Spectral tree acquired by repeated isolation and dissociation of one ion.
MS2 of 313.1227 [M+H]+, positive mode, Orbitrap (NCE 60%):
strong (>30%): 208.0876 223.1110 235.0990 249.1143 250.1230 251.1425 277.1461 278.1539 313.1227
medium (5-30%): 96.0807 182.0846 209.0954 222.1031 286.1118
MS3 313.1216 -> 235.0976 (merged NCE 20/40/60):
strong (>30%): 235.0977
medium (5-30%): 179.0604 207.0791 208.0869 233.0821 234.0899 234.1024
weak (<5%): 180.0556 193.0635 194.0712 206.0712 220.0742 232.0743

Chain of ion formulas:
C17H18ClN4+ -(C3H7Cl)-> C14H11N4+
Molecular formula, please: C17H17ClN4
Tentative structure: Cc1cc(N2CCCC2)n2ncc(-c3ccccc3Cl)c2n1
